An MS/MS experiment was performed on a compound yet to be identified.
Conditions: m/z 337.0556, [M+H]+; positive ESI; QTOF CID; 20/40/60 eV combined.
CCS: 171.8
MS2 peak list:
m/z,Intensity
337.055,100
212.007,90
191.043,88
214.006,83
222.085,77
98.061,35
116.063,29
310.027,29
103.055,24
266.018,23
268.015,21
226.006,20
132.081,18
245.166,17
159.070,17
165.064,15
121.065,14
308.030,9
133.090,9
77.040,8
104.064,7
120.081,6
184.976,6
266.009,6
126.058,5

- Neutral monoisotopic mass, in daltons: 336.0473
- Any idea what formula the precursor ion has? C15H18BrN2O2+
- Fragment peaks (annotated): 266.018 C12H13BrNO+, 212.007 C9H11BrN+, 116.063 C9H8+, 103.055 C8H7+, 98.061 C5H8NO+
- Formula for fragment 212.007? C9H11BrN+
- Which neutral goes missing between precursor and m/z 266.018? C3H5NO
- Is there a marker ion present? 77.040 = phenyl
- Predicted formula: C15H17BrN2O2
- Degree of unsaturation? 8
- Functional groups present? amide, lactam, benzene ring, aryl bromide
- Structure, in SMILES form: O=C1CCC(C(=O)N2CCc3c(Br)cccc3C2)CN1
